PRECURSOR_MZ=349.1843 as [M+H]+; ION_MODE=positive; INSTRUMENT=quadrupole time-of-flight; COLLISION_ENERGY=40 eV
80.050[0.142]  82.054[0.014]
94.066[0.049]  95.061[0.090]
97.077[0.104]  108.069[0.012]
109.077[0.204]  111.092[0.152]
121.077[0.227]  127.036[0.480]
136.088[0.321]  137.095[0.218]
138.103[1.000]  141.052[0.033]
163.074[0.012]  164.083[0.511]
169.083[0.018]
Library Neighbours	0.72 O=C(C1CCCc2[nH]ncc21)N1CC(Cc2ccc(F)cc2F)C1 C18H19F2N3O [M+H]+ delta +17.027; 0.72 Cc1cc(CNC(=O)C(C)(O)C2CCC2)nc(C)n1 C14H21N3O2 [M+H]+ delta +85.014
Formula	C18H22F2N4O
Fragments	164.083 C8H10N3O+; 127.036 C7H5F2+; 121.077 C7H9N2+; 111.092 C6H11N2+; 97.077 C5H9N2+
Groups	urea; benzene ring; pyrimidine; aryl fluoride
Smiles	Cc1cc(CNC(=O)NC(c2ccc(F)cc2F)C(C)C)nc(C)n1
